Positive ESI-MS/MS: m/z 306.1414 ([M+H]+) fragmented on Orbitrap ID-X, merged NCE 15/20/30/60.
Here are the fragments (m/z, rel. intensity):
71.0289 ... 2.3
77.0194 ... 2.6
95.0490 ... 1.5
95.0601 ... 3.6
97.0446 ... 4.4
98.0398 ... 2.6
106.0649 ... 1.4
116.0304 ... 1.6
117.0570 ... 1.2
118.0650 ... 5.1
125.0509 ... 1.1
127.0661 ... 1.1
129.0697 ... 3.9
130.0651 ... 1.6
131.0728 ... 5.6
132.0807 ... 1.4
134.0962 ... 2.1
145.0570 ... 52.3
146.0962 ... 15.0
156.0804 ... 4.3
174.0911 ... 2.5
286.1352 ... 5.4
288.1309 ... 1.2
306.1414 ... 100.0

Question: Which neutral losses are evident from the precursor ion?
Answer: FH (hydrogen fluoride) to 286.1352
Question: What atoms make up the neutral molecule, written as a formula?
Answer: C16H17F2N3O
Question: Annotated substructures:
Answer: amide; benzene ring; pyrazole
Question: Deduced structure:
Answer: Cc1cc(C(F)F)nn1CC(=O)N1c2ccccc2CC1C
